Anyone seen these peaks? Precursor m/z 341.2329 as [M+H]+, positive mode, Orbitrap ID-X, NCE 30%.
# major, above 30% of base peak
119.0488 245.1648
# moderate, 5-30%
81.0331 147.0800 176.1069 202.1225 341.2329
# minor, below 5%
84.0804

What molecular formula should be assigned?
C20H28N4O
Translate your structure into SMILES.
Cc1cc(C)n(CCN2CCCN(C(=O)c3ccccc3C)CC2)n1
